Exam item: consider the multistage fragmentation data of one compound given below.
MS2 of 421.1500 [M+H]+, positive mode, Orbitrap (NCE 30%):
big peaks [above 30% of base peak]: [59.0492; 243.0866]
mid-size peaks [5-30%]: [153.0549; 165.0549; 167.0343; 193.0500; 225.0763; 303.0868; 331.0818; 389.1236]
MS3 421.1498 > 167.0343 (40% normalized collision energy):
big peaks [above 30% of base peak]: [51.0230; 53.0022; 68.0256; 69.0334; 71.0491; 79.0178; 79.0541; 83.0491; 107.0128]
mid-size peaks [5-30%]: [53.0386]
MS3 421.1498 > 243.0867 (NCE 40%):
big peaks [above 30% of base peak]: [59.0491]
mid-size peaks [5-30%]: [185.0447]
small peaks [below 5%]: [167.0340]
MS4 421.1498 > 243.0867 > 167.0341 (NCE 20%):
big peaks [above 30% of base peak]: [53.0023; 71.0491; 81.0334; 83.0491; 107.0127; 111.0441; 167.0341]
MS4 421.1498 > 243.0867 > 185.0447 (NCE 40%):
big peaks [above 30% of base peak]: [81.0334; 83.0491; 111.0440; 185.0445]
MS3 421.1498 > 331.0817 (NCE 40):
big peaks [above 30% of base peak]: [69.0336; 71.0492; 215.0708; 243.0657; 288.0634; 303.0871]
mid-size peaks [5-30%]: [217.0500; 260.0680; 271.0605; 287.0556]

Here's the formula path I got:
C21H25O9+ -(C13H18O5)-> C8H7O4+
C21H25O9+ -(C4H10O2)-> C17H15O7+
1. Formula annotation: C21H24O9
2. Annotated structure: COC(=O)c1cc(OC)cc(OC)c1C(=O)c1coc(CC(C)OC)c(OC)c1=O
